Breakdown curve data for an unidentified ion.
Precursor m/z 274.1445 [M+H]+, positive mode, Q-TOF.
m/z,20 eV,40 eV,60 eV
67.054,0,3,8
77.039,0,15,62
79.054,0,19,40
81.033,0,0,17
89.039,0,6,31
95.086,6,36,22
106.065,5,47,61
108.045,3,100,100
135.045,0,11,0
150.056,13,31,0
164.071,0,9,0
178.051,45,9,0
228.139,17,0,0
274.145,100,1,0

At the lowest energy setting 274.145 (C16H20NO3+) is the base peak; at the highest, 108.045 (C6H6NO+) is.
- Exercise: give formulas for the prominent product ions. 228.139 C15H18NO+, 178.051 C9H8NO3+, 150.056 C8H8NO2+, 135.045 C8H7O2+, 108.045 C6H6NO+, 106.065 C7H8N+, 95.086 C7H11+, 89.039 C7H5+
- From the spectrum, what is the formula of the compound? C16H19NO3
- Propose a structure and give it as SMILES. O=C(O)Cc1ccc(NC(=O)C2CCC=CCC2)cc1
- Identify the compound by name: 2-[4-(cyclohept-4-ene-1-amido)phenyl]acetic acid
